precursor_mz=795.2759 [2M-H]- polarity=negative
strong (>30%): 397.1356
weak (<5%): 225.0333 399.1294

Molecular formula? C20H22N4O3S. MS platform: Bruker timsTOF Pro 2. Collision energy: 20/40/60 eV combined. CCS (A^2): 277.9.
